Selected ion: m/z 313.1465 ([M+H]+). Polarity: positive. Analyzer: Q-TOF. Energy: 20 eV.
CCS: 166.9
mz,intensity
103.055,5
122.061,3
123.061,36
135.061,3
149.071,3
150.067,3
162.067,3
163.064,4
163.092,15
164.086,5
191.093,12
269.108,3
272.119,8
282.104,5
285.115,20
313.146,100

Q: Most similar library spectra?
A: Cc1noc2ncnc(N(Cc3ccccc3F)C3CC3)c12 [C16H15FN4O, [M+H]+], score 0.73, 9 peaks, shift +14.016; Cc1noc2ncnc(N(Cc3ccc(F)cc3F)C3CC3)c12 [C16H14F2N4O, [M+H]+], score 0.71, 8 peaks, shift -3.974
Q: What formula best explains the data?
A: C17H17FN4O
Q: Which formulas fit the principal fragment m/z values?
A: 285.115 C15H14FN4O+; 191.093 C9H11N4O+; 164.086 C10H11FN+; 163.092 C11H12F+; 123.061 C8H8F+
Q: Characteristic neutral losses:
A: C2H4 (ethylene) to 285.115
Q: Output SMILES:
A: Cc1noc2ncnc(N(CCc3cccc(F)c3)C3CC3)c12
